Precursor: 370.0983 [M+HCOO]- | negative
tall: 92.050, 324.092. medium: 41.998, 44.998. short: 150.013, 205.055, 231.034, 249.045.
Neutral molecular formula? C16H15N5OS
Determine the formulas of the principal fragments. 324.092 C16H14N5OS-; 92.050 C6H6N-; 41.998 CNO-
In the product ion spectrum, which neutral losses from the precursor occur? CH2O2 (formic acid from the adduct) to 324.092
Q: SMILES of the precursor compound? O=C(Cc1cccnc1)NC1CN(c2ncnc3ccsc23)C1
Instrument: Orbitrap ID-X, MSn scans merged into one pseudo-MS2
Collision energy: merged NCE 15/20/40/60
